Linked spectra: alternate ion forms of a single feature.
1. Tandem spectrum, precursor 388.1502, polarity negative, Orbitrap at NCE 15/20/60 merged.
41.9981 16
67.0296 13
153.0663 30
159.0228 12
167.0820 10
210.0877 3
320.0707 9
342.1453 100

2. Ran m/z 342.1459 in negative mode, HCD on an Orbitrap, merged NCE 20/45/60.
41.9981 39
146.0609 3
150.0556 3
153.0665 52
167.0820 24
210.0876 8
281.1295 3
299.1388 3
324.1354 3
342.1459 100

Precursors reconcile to 343.1520 from 388.1502 as [M+HCOO]-, 343.1532 from 342.1459 as [M-H]-.
formula	C18H21N3O4
fragments	from the [M+HCOO]- precursor, 342.1453 C18H20N3O4-, 167.0820 C8H11N2O2-, 153.0663 C7H9N2O2-, 67.0296 C3H3N2-, 41.9981 CNO-
smiles	O=C(CN1C(=O)NC2(CCCC2)C1=O)NC1c2ccccc2CC1O
